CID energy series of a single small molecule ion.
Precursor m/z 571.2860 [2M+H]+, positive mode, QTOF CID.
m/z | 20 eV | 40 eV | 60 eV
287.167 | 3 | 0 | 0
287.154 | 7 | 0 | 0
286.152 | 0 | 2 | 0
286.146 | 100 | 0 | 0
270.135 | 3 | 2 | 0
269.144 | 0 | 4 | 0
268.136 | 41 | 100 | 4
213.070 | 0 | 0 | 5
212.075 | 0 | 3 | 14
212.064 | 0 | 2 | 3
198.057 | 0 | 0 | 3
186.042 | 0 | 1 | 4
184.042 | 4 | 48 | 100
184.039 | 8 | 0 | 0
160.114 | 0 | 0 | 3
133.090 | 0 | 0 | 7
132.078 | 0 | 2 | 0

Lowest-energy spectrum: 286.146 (C14H24NO3S+) on top. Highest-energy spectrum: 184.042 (C8H10NO2S+) on top.
Q: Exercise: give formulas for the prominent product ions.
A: 286.146 C14H24NO3S+; 268.136 C14H22NO2S+; 212.075 C10H14NO2S+; 184.042 C8H10NO2S+
Q: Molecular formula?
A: C14H23NO3S
Q: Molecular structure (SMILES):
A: CS(=O)(=O)c1ccc(NCC(C)(O)C(C)CC)cc1
